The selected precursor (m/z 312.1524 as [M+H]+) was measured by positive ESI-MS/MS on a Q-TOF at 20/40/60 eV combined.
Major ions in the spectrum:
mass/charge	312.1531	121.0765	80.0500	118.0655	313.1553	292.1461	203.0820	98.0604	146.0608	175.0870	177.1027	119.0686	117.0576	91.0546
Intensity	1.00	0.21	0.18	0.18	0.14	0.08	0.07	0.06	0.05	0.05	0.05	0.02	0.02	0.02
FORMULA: C15H19F2N3O2
SMILES: CN1C(=O)CC(C(=O)NCCC(C)(F)F)C1c1cccnc1
